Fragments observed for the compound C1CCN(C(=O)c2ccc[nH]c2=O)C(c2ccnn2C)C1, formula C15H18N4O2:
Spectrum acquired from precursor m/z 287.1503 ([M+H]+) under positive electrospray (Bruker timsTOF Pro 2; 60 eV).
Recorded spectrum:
m/z:94.029, I:100, id:C5H4NO+
m/z:122.024, I:72, id:C6H4NO2+
m/z:95.061, I:59, id:C5H7N2+
m/z:133.077, I:17, id:C8H9N2+
m/z:121.076, I:16, id:C7H9N2+
m/z:80.050, I:15, id:C5H6N+
m/z:94.066, I:14, id:C6H8N+
m/z:93.057, I:12, id:C6H7N+
